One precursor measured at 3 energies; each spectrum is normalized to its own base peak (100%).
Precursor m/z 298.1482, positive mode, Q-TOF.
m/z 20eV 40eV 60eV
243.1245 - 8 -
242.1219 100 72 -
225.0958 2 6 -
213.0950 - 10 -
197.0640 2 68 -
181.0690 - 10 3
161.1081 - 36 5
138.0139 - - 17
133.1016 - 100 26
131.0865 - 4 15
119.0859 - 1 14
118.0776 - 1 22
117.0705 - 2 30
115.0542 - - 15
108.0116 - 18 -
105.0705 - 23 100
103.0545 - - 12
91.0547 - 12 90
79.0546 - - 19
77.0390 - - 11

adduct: [M+H]+
fragments: 242.1219 C12H20NO2S+; 197.0640 C10H13O2S+; 138.0139 C7H6OS+; 133.1016 C10H13+; 131.0865 C10H11+; 119.0859 C9H11+; 118.0776 C9H10+; 117.0705 C9H9+
formula: C15H23NO3S
smiles: CC(C)(C)c1ccc(S(=O)(=O)CCNC(=O)CC)cc1
